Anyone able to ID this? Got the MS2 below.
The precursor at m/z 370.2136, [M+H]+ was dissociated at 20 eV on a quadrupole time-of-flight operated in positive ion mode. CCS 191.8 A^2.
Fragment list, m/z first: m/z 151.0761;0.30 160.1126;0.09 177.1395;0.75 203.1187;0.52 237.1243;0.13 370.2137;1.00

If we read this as [M+H]+, the neutral should be 370.2136 - 1.0073 = 369.2063 Da.
Only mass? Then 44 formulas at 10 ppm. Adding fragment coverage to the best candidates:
C18H28FN3O4 -0.2 ppm, 100%
C21H27N3O3 +2.9 ppm, 100%
C16H28ClN7O +5.2 ppm, 100%
Candidate C21H27N3O3 preferred (+2.9 ppm, RDBE 10); candidates such as C18H28FN3O4 achieve the same coverage only with more heteroatom kinds.
Peak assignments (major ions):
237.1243 C12H17N2O3+, loss of C9H11N
203.1187 C12H15N2O+, loss of C9H13NO2
177.1395 C11H17N2+, loss of C10H11NO3
160.1126 C11H14N+, loss of C10H14N2O3
151.0761 C9H11O2+, loss of C12H17N3O
Observed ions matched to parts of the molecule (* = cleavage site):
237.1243 *CCNC(=O)NCc1ccc(OC)c(OC)c1
203.1187 *C(=O)NCCN1CCc2ccccc2C1
177.1395 *NCCN1CCc2ccccc2C1
160.1126 *CCN1CCc2ccccc2C1
Best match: COc1ccc(CNC(=O)NCCN2CCc3ccccc3C2)cc1OC [C21H27N3O3]
